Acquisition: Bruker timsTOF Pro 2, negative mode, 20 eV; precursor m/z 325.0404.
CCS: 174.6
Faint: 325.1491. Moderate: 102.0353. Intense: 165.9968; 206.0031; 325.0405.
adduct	[M-H]-
neutral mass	326.0474
precursor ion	C15H9N4O3S-
fragments	206.0031 C8H4N3O2S-, 165.9968 C7H4NO2S-, 102.0353 C7H4N-
formula	C15H10N4O3S
rdbe	13
groups	nitrile; sulfonamide; benzene ring
smiles	N#Cc1cccc(S(=O)(=O)Nc2nnc(-c3ccccc3)o2)c1
